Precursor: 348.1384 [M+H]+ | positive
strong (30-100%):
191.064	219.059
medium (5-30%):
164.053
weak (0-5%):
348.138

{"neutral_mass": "347.1304", "formula": "C17H21N3O3S", "fragments": "219.059 C11H11N2OS+; 191.064 C10H11N2S+; 164.053 C9H10NS+", "smiles": "Cc1nc(SCC(=O)N2CCC(C(=O)O)CC2)c(C#N)c(C)c1C", "instrument": "Bruker timsTOF Pro 2", "collision_energy": "40 eV", "ccs": "186.3"}
